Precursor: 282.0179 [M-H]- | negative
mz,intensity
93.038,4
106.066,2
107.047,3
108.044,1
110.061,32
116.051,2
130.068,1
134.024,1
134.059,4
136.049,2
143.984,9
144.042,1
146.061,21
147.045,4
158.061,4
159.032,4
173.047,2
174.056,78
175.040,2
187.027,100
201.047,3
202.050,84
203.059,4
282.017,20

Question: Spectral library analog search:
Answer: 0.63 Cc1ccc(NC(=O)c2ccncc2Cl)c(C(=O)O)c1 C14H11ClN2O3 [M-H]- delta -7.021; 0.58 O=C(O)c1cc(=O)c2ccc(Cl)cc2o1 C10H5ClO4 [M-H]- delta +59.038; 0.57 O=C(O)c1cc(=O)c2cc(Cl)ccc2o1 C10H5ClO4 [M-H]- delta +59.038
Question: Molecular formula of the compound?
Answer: C12H10ClNO5
Question: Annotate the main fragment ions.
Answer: 203.059 C11H9NO3-, 202.050 C11H8NO3-, 187.027 C10H5NO3-, 174.056 C10H8NO2-, 158.061 C10H8NO-, 143.984 C5H3ClNO2-, 110.061 C6H8NO-
Question: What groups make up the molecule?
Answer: carboxylic acid; amide; furan; aryl chloride
Question: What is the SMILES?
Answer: Cc1oc(CNC(=O)c2ccc(Cl)o2)cc1C(=O)O
Question: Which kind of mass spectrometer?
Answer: Bruker timsTOF Pro 2
Question: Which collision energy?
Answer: 20 eV
Question: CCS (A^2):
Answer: 174.3
